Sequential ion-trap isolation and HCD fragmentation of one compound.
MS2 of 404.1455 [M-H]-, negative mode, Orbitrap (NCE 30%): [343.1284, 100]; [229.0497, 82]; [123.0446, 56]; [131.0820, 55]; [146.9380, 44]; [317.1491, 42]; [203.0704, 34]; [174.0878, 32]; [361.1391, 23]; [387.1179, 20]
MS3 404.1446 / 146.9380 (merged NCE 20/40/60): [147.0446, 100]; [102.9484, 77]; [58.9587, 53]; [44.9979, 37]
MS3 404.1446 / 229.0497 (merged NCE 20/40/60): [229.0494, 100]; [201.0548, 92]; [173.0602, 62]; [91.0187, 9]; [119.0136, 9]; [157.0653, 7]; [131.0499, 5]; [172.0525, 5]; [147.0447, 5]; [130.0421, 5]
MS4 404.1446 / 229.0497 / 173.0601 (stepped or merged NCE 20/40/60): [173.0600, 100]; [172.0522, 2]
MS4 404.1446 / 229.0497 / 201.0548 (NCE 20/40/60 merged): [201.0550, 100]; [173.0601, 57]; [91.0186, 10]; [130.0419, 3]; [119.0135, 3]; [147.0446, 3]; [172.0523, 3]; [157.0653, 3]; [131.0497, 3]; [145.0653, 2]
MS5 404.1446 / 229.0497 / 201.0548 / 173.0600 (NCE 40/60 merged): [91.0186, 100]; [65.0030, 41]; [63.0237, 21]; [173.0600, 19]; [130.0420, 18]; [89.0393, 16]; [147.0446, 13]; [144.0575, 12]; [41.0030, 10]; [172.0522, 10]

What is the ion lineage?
C19H22N3O7-, minus C6H13N3O3 gives C13H9O4-, minus C2O2 gives C11H9O2-
C19H22N3O7-, minus C6H13N3O3 gives C13H9O4-, minus CO gives C12H9O3-, minus CO gives C11H9O2-
{"formula": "C19H23N3O7", "class": "Amino acids, peptides, and analogues", "name": "EiM07-28518", "smiles": "Cc1cc(O)c2c(C)c(CC(=O)NC(CCCNC(N)=O)C(=O)O)c(=O)oc2c1"}
